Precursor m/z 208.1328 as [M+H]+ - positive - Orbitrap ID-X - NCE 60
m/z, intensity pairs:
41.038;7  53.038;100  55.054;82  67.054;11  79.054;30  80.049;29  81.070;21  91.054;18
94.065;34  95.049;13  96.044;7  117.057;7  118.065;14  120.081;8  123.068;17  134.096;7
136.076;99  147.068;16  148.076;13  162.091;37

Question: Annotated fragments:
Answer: 162.091 C10H12NO+, 136.076 C8H10NO+, 94.065 C6H8N+, 55.054 C4H7+, 53.038 C4H5+
Question: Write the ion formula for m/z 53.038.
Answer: C4H5+
Question: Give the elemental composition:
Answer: C12H17NO2
Question: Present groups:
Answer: pyridine
Question: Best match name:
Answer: Ciclopirox
Question: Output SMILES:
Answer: n1(O)c(C2CCCCC2)cc(C)cc1=O
